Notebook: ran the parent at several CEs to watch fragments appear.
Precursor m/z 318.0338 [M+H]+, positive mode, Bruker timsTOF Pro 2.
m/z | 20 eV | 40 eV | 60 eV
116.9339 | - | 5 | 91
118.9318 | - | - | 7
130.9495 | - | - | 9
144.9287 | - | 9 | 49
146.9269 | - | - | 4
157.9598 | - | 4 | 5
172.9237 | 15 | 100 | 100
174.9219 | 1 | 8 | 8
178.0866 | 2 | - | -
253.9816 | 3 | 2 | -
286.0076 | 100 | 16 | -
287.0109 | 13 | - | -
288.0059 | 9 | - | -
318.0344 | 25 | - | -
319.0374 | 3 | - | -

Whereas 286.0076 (C11H13BrNO3+) is the most intense fragment under gentle conditions, 172.9237 (C5H2BrO2+) prevails under harsh ones.
FRAGMENTS: 286.0076 C11H13BrNO3+; 172.9237 C5H2BrO2+; 144.9287 C4H2BrO+; 116.9339 C3H2Br+
FORMULA: C12H16BrNO4
SMILES: C1C(OC)CN(C(=O)c2coc(Br)c2)C1COC
